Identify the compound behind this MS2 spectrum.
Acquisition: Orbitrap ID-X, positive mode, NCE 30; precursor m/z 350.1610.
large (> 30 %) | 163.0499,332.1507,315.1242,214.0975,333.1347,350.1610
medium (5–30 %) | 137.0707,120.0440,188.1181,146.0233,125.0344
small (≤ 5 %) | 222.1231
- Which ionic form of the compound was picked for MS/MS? [M+H]+
- Candidate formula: C19H19N5O2
- Molecular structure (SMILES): Cc1cc(C)cc(-c2cc(NC(=O)c3ccc(NC(N)=O)cc3)n[nH]2)c1
